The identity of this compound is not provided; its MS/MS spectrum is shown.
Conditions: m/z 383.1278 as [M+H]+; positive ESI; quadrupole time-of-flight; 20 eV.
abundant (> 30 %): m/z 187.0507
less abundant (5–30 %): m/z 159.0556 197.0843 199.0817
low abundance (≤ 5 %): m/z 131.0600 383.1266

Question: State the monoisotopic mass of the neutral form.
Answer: 382.1197
Question: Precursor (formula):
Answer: C20H20ClN4O2+
Question: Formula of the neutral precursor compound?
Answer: C20H19ClN4O2
Question: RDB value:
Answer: 13
Question: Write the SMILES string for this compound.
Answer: O=C(Cn1c(=O)cnc2ccccc21)N1CCN(c2cccc(Cl)c2)CC1
